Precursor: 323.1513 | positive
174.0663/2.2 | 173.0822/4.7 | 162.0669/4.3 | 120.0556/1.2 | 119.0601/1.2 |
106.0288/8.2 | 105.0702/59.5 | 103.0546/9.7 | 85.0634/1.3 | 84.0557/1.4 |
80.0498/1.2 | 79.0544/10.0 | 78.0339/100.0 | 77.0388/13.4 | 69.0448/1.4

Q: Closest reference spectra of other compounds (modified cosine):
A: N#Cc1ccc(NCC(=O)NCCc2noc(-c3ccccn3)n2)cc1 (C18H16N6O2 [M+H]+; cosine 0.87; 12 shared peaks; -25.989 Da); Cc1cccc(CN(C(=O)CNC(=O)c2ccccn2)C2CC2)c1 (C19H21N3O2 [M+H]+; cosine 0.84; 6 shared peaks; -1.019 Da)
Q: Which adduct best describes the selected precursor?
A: [M+H]+
Q: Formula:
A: C18H18N4O2
Q: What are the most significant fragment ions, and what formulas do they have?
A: 105.0702 C8H9+; 78.0339 C5H4N+; 77.0388 C6H5+
Q: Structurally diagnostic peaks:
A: 77.0388 = phenyl
Q: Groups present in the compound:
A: amide, benzene ring, pyridine
Q: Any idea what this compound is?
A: 2-(3-methylphenyl)-N-{2-[5-(pyridin-2-yl)-1,2,4-oxadiazol-3-yl]ethyl}acetamide
Q: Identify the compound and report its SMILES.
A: N(CCc1noc(-c2ccccn2)n1)C(=O)Cc1cccc(C)c1
Q: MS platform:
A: Bruker timsTOF Pro 2
Q: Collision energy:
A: 60 eV
Q: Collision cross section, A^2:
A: 168.8
